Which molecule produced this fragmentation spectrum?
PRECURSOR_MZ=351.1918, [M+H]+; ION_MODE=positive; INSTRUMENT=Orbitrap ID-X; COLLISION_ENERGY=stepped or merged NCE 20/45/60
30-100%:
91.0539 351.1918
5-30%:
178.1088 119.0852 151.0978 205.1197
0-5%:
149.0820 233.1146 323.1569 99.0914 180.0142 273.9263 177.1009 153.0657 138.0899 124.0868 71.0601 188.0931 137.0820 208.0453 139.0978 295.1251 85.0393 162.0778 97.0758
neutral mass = 350.1855
precursor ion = C19H23N6O+
fragments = 233.1146 C10H13N6O+; 205.1197 C9H13N6+; 119.0852 C9H11+; 91.0539 C7H7+
diagnostic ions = 91.0539 = benzyl/tropylium
formula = C19H22N6O
rdbe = 12
groups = amide, benzene ring, pyrazole, pyrimidine
smiles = CCC(C(=O)Nc1cnn(-c2ncc(N(C)C)cn2)c1)c1ccccc1
name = N-{1-[5-(dimethylamino)pyrimidin-2-yl]-1H-pyrazol-4-yl}-2-phenylbutanamide
